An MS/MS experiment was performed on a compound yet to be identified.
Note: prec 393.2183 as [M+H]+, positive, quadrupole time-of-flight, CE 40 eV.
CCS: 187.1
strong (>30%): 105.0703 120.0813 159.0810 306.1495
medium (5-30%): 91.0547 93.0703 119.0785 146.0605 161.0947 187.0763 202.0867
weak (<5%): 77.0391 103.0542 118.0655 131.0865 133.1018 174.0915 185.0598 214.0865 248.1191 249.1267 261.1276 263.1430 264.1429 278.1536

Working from [M+H]+: M = 393.2183 - 1.0073 = 392.2110 Da.
Even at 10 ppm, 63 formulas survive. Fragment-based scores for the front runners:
C21H29FN2O4 -0.3 ppm, 77%
C17H28N8OS +0.9 ppm, 94%
C24H28N2O3 +2.6 ppm, 95%
C19H29ClN6O +4.8 ppm, 94%
C18H29N6O2P +5.3 ppm, 97%
Equal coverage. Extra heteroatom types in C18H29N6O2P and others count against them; C24H28N2O3 stands (+2.6 ppm, RDBE 12).
Peak-by-peak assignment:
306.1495 C20H20NO2+, loss of morpholine (C4H9NO)
202.0867 C12H12NO2+, loss of C12H17NO
187.0763 C12H11O2+, loss of C12H18N2O
161.0947 C11H13O+, loss of C13H16N2O2
159.0810 C11H11O+, loss of C13H18N2O2
120.0813 C8H10N+, loss of C16H19NO3
105.0703 C8H9+, loss of C16H20N2O3
93.0703 C7H9+, loss of C17H20N2O3
91.0547 C7H7+, loss of C17H22N2O3; benzyl/tropylium
Answer: C24H28N2O3, Cc1ccc2c(CC(=O)NCc3ccc(CN4CCOCC4)cc3)coc2c1C
